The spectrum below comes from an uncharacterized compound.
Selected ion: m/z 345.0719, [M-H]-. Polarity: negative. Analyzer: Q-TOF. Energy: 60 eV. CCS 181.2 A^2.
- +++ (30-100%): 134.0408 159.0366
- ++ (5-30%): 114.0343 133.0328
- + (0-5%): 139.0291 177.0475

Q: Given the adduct [M-H]-, what is the neutral mass? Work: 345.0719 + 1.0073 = 346.0792 Da.
Formula: C17H15FN2O3S, +1.3 ppm, RDBE 11 (one of 113 candidates at 10 ppm).
The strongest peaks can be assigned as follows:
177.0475 C9H6FN2O-, loss of C8H8O2S
159.0366 C9H4FN2-, loss of C8H10O3S
134.0408 C8H5FN-, loss of C9H9NO3S
114.0343 C8H4N-, loss of C9H10FNO3S
Substructure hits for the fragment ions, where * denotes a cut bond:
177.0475 *NC(=O)c1c[nH]c2ccc(F)cc12
134.0408 *c1c[nH]c2ccc(F)cc12
114.0343 *c1ccc2[nH]cc(*)c2c1
With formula C17H15FN2O3S, the structure that explains the spectrum is COC(=O)CC(NC(=O)c1c[nH]c2ccc(F)cc12)c1cccs1.
